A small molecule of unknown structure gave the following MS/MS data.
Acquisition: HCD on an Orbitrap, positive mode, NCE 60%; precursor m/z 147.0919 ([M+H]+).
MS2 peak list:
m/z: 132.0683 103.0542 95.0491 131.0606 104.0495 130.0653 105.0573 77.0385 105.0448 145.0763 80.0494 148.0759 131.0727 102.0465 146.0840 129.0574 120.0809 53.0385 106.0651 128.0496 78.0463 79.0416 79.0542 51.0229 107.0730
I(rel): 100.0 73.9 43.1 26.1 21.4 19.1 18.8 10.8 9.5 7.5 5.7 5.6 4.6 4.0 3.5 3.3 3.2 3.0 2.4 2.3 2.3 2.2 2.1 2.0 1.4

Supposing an [M+H]+ ion, M works out to 147.0919 - 1.0073 = 146.0846 Da.
Tolerance 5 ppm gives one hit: C9H10N2, mass error +1.5 ppm, RDBE 6.
Annotated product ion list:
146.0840 C9H10N2+, loss of H
132.0683 C8H8N2+, loss of a methyl radical (CH3)
131.0727 C9H9N+, loss of H2N
131.0606 C8H7N2+, loss of CH4
130.0653 C9H8N+, loss of ammonia (H3N)
129.0574 C9H7N+, loss of H4N
77.0385 C6H5+, loss of C3H6N2; phenyl
Fragment-to-structure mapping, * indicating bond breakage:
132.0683 *c1cc2cc(N)ccc2[nH]1
131.0727 *c1ccc2[nH]c(C)cc2c1
131.0606 *c1cc2cc(N)ccc2[nH]1
130.0653 *c1ccc2[nH]c(C)cc2c1
Identified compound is 5-Amino-2-methylindole; C9H10N2; Cc1cc2cc(N)ccc2[nH]1
